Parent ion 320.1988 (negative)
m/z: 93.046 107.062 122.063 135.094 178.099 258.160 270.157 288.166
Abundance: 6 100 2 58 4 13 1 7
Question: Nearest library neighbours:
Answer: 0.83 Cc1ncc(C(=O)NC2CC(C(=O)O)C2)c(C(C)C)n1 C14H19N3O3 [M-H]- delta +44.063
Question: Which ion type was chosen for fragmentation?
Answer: [M-H]-
Question: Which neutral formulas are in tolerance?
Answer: C17H27N3O3 (+2.6 ppm), C16H32ClNO3 (-3.1 ppm), C15H24FN7 (-5.1 ppm), C11H28N7O2P (+5.8 ppm), C14H31N3O3S (-7.9 ppm); 15 CHNOPSFCl formulas within 10 ppm
Question: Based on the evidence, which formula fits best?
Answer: C17H27N3O3
Question: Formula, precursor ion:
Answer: C17H26N3O3-
Question: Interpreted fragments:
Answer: 178.099 C9H12N3O-; 135.094 C8H11N2-; 93.046 C5H5N2-
Question: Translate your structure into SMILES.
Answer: c1(C(=O)NC(C)C2(OC)CCOCC2)cnc(C)nc1C(C)C
Question: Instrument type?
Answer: Bruker timsTOF Pro 2
Question: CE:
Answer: 40 eV
Question: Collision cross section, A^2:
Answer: 182.1
